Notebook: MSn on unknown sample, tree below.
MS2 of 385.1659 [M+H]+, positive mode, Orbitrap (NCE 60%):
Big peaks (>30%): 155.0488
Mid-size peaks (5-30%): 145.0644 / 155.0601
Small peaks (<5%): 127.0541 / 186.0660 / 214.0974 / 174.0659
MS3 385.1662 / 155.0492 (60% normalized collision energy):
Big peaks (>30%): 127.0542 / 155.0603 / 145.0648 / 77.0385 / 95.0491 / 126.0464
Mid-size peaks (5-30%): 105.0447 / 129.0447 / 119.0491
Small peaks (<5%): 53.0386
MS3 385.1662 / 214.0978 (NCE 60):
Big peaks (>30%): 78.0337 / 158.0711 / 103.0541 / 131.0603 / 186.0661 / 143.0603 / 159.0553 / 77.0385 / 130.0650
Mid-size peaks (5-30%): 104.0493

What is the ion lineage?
C23H21N4O2+, minus C12H14N4O gives C11H7O+
C23H21N4O2+, minus C11H9NO gives C12H12N3O+
{"formula": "C23H20N4O2", "smiles": "N(CCCn1nc(-c2ccncc2)ccc1=O)C(=O)c1ccc2ccccc2c1"}
